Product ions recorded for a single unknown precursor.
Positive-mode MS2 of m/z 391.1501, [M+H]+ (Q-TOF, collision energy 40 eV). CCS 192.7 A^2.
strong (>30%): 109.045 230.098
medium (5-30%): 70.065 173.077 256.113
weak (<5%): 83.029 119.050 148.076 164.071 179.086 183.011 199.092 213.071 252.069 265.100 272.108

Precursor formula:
C20H24FN2O3S+
Peak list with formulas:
256.113 C16H15FNO+, 109.045 C7H6F+, 70.065 C4H8N+
Propose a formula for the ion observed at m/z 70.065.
C4H8N+
Interpret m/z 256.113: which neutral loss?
C4H9NO2S
Which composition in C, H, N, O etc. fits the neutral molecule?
C20H23FN2O3S
What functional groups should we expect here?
amide, sulfonamide, benzene ring, pyrrolidine, aryl fluoride
Putative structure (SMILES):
Cc1ccc(S(=O)(=O)N2CCCC2)cc1C(=O)N(C)Cc1cccc(F)c1
